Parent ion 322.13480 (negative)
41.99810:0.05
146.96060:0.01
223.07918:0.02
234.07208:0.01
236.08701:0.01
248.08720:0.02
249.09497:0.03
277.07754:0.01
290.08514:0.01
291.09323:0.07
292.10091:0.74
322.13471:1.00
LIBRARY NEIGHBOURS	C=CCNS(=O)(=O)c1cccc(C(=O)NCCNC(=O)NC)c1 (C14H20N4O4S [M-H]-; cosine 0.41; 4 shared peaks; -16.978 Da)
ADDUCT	[M-H]-
FORMULA	C19H18FN3O
PRECURSOR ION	C19H17FN3O-
FRAGMENTS	292.10091 C18H13FN2O-, 291.09323 C18H12FN2O-, 249.09497 C17H12FN-, 41.99810 CNO-
DIAGNOSTIC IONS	41.99810 = cyanate
RDBE	12
GROUPS	lactam, secondary amine, benzene ring, indole, aryl fluoride
NAME	Rucaparib
SMILES	CNCc1ccc(-c2[nH]c3cc(F)cc4c3c2CCNC4=O)cc1
INSTRUMENT	Orbitrap ID-X
COLLISION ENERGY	merged NCE 20/45/60
